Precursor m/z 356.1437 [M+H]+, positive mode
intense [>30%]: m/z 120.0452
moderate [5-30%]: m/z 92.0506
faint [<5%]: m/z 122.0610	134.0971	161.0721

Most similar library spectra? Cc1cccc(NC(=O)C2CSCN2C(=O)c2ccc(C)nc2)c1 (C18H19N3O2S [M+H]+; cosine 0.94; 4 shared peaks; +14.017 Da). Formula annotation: C19H21N3O2S. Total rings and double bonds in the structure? 11. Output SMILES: O=C(c1ccc(C)nc1)N1CSCC1C(=O)Nc1ccc(C)c(C)c1. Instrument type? Bruker timsTOF Pro 2. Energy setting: 40 eV. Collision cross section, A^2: 186.3.
